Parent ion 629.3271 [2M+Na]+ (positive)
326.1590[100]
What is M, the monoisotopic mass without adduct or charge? 303.1695
Which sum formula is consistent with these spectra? C15H21N5O2
Determine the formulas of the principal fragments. 326.1590 C15H21N5NaO2+
Which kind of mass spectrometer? Bruker timsTOF Pro 2
Energy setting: 40 eV
Collision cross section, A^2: 236.2
